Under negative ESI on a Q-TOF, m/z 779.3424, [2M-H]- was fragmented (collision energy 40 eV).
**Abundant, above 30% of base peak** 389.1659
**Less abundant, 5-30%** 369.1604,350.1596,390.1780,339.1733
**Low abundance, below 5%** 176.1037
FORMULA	C21H24F2N2O3
RDBE	10
